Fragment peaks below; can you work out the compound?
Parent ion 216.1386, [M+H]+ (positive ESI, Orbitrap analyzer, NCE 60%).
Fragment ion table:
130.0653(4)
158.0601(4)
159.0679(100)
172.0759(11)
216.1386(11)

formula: C14H17NO
smiles: CCCCCc1cc(=O)c2ccccc2[nH]1
name: 2-Pentyl-1H-quinolin-4-one
